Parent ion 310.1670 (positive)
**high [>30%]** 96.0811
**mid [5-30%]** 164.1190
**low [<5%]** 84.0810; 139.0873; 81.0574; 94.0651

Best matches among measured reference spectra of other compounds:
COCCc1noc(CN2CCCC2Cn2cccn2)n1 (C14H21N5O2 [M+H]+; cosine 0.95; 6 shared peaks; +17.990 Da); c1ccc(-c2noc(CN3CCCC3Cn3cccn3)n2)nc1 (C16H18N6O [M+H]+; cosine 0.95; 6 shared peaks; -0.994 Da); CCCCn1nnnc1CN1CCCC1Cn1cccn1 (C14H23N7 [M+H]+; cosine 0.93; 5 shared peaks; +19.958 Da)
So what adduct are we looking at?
[M+H]+
Provide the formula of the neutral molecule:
C17H19N5O
Number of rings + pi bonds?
11
Functional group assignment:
tertiary amine, benzene ring, pyrrolidine, pyrazole
Top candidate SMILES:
c1ccc(-c2nnc(CN3CCCC3Cn3cccn3)o2)cc1
Instrument:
Bruker timsTOF Pro 2
CE:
40 eV
Collision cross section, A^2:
173.4
